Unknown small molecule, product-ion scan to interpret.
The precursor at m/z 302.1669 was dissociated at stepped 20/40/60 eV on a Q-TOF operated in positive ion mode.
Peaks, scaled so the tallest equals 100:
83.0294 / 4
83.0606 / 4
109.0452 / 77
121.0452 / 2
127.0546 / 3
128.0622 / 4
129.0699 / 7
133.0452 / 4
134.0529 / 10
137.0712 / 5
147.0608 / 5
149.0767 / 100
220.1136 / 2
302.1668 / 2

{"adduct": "[M+H]+", "formula": "C17H20FN3O", "smiles": "c1nn(CCC(=O)NC(c2ccc(F)cc2)C2CC2)cc1C"}
